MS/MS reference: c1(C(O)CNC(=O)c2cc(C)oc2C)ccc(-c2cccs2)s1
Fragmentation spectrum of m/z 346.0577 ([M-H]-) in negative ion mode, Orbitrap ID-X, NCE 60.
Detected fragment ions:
41.9979 21
56.9797 100
57.0340 5
84.0082 34
94.0289 13
95.0493 37
100.0394 8
108.0445 50
122.0237 20
137.0475 6
150.0549 12
164.9824 28
165.0420 7
